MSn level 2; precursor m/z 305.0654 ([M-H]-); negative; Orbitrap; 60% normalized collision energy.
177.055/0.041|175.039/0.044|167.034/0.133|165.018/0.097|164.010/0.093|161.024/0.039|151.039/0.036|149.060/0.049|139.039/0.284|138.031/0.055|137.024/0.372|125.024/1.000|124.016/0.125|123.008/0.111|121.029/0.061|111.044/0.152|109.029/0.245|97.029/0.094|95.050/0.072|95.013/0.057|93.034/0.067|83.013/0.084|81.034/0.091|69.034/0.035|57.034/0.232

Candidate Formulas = C14H9F3N4O (-0.6 ppm), C15H14O7 (-4.2 ppm), C10H18Cl2F2N2O2 (+4.4 ppm); 35 CHNOPSFCl formulas within 5 ppm
Formula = C15H14O7
Rdbe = 9
Class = Flavonoids / Flavans
Np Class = Shikimates and Phenylpropanoids; Flavonoids; Flavan-3-ols
Name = (+)-Gallocatechin
Smiles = Oc1cc(O)c2c(c1)OC(c1cc(O)c(O)c(O)c1)C(O)C2
